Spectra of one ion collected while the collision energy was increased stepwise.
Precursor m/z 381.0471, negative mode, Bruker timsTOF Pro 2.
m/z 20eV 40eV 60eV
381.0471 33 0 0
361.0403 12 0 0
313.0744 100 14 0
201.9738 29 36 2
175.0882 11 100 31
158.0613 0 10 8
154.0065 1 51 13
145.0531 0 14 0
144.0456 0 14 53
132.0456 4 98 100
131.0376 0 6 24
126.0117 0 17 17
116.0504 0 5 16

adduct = [M-H]-
formula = C17H16ClFN2O3S
smiles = O=C1Cc2ccccc2N1CCNS(=O)(=O)Cc1cc(Cl)ccc1F
